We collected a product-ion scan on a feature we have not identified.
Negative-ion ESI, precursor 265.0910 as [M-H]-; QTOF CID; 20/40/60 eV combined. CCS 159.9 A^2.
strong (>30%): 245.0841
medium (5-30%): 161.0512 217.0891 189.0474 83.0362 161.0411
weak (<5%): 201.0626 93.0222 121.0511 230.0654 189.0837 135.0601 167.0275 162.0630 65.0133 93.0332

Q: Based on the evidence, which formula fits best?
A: C12H12F2N4O
Q: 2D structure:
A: Cn1cnnc1NC(=O)CCc1ccc(F)cc1F
